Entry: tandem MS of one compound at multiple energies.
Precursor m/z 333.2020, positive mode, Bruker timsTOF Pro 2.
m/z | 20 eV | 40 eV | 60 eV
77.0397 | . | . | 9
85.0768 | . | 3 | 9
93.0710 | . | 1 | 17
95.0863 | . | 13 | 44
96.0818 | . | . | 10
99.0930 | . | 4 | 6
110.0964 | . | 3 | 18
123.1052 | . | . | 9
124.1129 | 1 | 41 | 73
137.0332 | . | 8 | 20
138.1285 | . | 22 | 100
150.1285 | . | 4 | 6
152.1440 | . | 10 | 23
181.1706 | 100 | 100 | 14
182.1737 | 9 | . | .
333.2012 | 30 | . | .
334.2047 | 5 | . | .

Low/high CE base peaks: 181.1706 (C11H21N2+) / 138.1285 (C9H16N+).
ADDUCT: [M+H]+
FRAGMENTS: 181.1706 C11H21N2+; 152.1440 C10H18N+; 138.1285 C9H16N+; 124.1129 C8H14N+; 110.0964 C7H12N+; 96.0818 C6H10N+; 95.0863 C7H11+; 93.0710 C7H9+
FORMULA: C14H23F3N6
SMILES: CN1CCN(Cc2nnnn2CC(F)(F)F)C2(CCCCC2)C1
